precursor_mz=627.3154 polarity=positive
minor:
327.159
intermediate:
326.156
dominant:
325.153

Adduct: [2M+Na]+
Formula: C17H22N2O3
Instrument: Bruker timsTOF Pro 2
Collision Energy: 20 eV
Ccs: 253.2
